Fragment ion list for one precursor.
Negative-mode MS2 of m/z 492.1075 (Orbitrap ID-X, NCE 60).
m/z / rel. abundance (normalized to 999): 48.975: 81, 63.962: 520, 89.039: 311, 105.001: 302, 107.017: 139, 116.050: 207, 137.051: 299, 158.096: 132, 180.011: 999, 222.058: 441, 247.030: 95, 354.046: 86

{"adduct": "[M-H]-", "formula": "C22H24FN3O5S2", "smiles": "CCCS(=O)(=O)c1c(S(=O)(=O)CCC)c2ccccn2c1C(=O)NN=Cc1cccc(F)c1", "name": "N'-(3-fluorobenzylidene)-1,2-bis(propylsulfonyl)-3-indolizinecarbohydrazide"}
